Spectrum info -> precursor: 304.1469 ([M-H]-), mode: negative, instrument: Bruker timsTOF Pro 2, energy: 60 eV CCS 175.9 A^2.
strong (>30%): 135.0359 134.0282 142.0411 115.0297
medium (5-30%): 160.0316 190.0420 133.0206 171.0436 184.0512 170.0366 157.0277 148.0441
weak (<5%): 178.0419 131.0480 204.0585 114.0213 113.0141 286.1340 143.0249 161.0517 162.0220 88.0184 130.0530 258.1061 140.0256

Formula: C16H20FN3O2
Smiles: O=C(NCCC1CCCCC1O)c1ccc2[nH]cnc2c1F
